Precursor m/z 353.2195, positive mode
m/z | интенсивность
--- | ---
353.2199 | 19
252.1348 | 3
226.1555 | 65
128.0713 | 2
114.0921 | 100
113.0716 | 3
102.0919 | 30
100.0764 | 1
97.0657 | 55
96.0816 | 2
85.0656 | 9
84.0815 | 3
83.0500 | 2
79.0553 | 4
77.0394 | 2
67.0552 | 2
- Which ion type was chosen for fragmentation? [M+H]+
- what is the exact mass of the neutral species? 352.2111
- Which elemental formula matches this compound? C17H28N4O4
- Formula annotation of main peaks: 226.1555 C11H20N3O2+, 114.0921 C6H12NO+, 97.0657 C6H9O+
- Identify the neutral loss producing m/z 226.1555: C6H9NO2
- Canonical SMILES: C1(CNC(=O)NC(c2nc(C(C)C)no2)C2CCOCC2)CCCO1
- Instrument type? Bruker timsTOF Pro 2
- Which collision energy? 20/40/60 eV combined
- CCS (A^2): 186.0
